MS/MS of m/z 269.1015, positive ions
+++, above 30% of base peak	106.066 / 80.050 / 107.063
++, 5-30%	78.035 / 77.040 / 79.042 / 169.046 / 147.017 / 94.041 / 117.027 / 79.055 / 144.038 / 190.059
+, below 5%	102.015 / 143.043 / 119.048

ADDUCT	[M+H]+
NEUTRAL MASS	268.0936
CANDIDATE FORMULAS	C13H16O6 (-1.7 ppm), C12H11F3N4 (+2.4 ppm), C14H17FO2S (+3.3 ppm), C6H14ClFN8O (-7.8 ppm), C9H12N6O4 (+8.3 ppm); 21 CHNOPSFCl formulas within 10 ppm
FORMULA	C12H11F3N4
GROUPS	pyridine; pyrimidine; trifluoromethyl
NAME	N-[1-(pyridin-3-yl)ethyl]-4-(trifluoromethyl)pyrimidin-2-amine
SMILES	CC(Nc1nccc(C(F)(F)F)n1)c1cccnc1
INSTRUMENT	Bruker timsTOF Pro 2
COLLISION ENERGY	60 eV
CCS	154.1
